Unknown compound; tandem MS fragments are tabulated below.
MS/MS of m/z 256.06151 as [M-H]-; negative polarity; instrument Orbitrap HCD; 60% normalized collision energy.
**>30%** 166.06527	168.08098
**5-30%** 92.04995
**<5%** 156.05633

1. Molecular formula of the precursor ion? C14H10NO4-
2. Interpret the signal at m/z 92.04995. C6H6N-
3. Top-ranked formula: C14H11NO4
4. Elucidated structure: O=C(O)c1ccc(Nc2ccc(C(=O)O)cc2)cc1
5. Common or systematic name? 4,4'-Iminodibenzoic acid
